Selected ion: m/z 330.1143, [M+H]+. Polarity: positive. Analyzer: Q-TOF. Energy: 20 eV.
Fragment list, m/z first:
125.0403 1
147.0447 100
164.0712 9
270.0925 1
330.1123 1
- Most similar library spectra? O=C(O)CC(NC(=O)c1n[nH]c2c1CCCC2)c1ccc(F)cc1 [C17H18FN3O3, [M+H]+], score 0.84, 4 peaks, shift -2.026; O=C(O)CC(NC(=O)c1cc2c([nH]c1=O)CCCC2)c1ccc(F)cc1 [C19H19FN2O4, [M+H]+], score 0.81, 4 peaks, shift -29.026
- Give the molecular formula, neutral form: C18H16FNO4
- Moieties: carboxylic acid; amide; benzene ring; aryl fluoride
- Top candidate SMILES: O=C(O)CC(NC(=O)c1ccc2c(c1)CCO2)c1ccc(F)cc1
